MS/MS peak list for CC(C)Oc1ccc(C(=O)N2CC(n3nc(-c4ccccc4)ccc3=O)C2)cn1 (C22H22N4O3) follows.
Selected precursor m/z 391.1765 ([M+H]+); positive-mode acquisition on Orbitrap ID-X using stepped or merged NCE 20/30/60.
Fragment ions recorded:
Tall, 30-100%: 349.1295	229.0973	177.0659	122.0236
Medium, 5-30%: 391.1762	228.1133	211.0868	173.0711
